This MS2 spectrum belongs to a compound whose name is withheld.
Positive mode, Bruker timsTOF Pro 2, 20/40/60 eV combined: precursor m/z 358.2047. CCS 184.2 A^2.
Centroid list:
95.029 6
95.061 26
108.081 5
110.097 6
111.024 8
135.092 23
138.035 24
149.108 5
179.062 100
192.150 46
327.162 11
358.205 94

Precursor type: [M+H]+
Which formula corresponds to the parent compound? C19H24FN5O
Elucidated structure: CN(CC1CCCN(C)C1c1cnn(C)c1)c1nc2cc(F)ccc2o1
